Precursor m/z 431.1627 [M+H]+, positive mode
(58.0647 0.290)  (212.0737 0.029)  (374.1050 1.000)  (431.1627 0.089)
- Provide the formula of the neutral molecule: C22H26N2O5S
- Inferred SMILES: c12sc(NC(=O)Cc3ccc4c(c3)OCO4)c(C(=O)OC)c1CC(C)(C)NC2(C)C
- MS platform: Orbitrap ID-X
- Collision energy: 15% (normalized)
